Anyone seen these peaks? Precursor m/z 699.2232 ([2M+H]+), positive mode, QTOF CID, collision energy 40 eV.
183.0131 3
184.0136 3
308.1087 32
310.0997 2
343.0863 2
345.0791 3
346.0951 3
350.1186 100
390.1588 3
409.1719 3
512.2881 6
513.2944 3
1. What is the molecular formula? C16H19N3O4S
